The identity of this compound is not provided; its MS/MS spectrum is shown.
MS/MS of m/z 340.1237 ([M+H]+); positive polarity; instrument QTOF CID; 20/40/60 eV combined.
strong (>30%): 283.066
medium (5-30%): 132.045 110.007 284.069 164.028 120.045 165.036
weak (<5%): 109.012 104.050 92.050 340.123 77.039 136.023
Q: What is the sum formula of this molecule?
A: C17H17N5OS
Q: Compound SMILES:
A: O=C(NC1CC1)c1ccc(NCc2nc(-c3cccs3)n[nH]2)cc1
